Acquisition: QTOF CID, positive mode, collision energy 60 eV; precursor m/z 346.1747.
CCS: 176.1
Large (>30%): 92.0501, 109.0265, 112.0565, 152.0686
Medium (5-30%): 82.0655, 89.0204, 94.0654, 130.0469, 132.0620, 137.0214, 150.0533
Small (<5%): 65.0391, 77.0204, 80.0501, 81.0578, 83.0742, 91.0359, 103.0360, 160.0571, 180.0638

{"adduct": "[M+H]+", "formula": "C16H22F3N3O2", "smiles": "COCCN(Cc1cccnc1)C(=O)C1CN(C)CC1C(F)(F)F"}
